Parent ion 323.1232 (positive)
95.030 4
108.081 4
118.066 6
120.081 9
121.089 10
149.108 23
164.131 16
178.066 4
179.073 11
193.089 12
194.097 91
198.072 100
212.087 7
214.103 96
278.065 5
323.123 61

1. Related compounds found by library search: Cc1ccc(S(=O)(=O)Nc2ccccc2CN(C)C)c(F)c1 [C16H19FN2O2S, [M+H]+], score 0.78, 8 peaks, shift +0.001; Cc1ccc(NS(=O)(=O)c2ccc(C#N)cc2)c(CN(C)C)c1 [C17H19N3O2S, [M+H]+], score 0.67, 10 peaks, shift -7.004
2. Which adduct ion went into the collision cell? [M+H]+
3. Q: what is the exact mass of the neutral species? 322.1151
4. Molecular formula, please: C16H19FN2O2S
5. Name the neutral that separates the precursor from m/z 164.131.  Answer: C6H4FO2S
6. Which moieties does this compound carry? tertiary amine; aniline nitrogen; sulfonamide; benzene ring; aryl fluoride
7. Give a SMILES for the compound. Cc1ccc(NS(=O)(=O)c2ccccc2F)c(CN(C)C)c1
8. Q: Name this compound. N-{2-[(dimethylamino)methyl]-4-methylphenyl}-2-fluorobenzene-1-sulfonamide
9. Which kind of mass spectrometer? Bruker timsTOF Pro 2
10. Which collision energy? stepped 20/40/60 eV
11. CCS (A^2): 167.5
